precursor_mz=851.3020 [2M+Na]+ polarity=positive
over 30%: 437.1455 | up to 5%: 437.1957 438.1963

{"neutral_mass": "414.1555", "formula": "C23H21F3N2O2", "instrument": "Bruker timsTOF Pro 2", "collision_energy": "60 eV", "ccs": "276.7"}
